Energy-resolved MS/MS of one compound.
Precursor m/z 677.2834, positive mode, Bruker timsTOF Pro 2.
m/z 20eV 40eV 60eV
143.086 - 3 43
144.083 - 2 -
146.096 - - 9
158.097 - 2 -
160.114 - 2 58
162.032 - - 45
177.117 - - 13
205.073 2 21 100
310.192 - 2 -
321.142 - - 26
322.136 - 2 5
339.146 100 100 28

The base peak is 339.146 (C18H19N4O3+) when the collision energy is low and 205.073 (C9H9N4O2+) when it is high.
Question: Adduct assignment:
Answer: [2M+H]+
Question: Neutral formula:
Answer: C18H18N4O3
Question: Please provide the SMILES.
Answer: CC1(c2ccccc2)CN(C(=O)c2cccn3c(=O)[nH]nc23)CCO1
Question: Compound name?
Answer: 8-(2-methyl-2-phenylmorpholine-4-carbonyl)-2H,3H-[1,2,4]triazolo[4,3-a]pyridin-3-one
